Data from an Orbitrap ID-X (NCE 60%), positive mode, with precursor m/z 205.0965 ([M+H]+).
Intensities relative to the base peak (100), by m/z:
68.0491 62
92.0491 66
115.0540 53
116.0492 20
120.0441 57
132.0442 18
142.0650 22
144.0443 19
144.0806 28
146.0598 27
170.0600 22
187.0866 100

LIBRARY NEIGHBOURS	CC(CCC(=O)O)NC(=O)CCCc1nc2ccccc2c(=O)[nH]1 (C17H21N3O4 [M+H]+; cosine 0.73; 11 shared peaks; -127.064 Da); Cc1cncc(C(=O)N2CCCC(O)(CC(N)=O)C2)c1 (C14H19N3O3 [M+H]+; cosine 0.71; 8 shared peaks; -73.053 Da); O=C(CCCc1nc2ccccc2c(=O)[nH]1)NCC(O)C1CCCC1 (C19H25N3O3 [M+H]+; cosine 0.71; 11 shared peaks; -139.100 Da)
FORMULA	C11H12N2O2
FRAGMENTS	187.0866 C11H11N2O+; 170.0600 C11H8NO+; 144.0443 C9H6NO+; 142.0650 C10H8N+
NP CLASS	Alkaloids; Anthranilic acid alkaloids; Quinazoline alkaloids
GROUPS	alcohol; benzene ring; pyrimidine
SMILES	OCCCc1nc(O)c2ccccc2n1
NAME	Pegamine
